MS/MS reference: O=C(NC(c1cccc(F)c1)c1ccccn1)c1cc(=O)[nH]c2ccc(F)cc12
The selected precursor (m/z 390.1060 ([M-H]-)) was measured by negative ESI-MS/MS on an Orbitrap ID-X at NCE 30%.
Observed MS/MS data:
  m/z (Th)  intensity
=====================
  103.0297          6
  142.0293          6
  162.0354        100
  227.0618         49
  390.1049         12
